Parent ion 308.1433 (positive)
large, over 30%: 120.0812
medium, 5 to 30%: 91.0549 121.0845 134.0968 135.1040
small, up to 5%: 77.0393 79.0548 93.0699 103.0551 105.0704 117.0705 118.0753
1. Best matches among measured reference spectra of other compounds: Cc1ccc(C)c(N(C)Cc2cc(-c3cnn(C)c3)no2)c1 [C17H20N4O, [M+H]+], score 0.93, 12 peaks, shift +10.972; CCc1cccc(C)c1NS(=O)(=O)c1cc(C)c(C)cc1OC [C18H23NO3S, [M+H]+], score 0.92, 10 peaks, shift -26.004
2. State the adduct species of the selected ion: [M+H]+
3. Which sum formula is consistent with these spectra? C15H21N3O2S
4. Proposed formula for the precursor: C15H22N3O2S+
5. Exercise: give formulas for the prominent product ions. 134.0968 C9H12N+, 120.0812 C8H10N+, 105.0704 C8H9+, 93.0699 C7H9+, 91.0549 C7H7+, 77.0393 C6H5+
6. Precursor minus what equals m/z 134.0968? C6H10N2O2S
7. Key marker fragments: 77.0393 = phenyl
8. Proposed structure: CCn1cc(S(=O)(=O)N(C)c2cc(C)ccc2C)nc1C
9. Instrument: Bruker timsTOF Pro 2
10. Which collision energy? 60 eV
11. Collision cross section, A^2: 172.6
